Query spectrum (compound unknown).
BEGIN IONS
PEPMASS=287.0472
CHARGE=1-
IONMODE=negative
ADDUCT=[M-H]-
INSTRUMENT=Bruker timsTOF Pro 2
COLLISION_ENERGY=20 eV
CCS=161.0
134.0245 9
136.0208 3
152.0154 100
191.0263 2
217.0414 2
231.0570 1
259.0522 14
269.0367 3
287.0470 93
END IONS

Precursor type [M-H]-; M(neutral) = 287.0472 + 1.0073 = 288.0545 Da.
Taking C14H9FN2O4 from the 55 candidates at 10 ppm (-0.6 ppm error, RDBE 11).
Sub-formulas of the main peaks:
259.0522 C13H8FN2O3-, loss of carbon monoxide (CO)
152.0154 C7H3FNO2-, loss of C7H5NO2
136.0208 C7H3FNO-, loss of C7H5NO3
134.0245 C7H4NO2-, loss of C7H4FNO2
Fragment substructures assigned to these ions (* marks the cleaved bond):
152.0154 *C(=O)Nc1cc(F)ccc1O
136.0208 *C(=O)Nc1cc(F)ccc1*
134.0245 *c1ncoc1-c1ccco1
The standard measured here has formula C14H9FN2O4 and structure O=C(Nc1cc(F)ccc1O)c1ncoc1-c1ccco1.
